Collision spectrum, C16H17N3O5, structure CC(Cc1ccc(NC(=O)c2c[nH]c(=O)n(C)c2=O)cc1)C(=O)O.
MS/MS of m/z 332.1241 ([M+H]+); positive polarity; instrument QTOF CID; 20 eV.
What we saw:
106.065 | 29.1; 134.098 | 2.3; 153.030 | 100.0; 162.093 | 7.8; 171.039 | 3.7
180.103 | 65.9; 188.071 | 6.7; 258.088 | 61.5; 286.120 | 12.6; 314.114 | 66.9
332.124 | 57.1
Collision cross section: 171.5
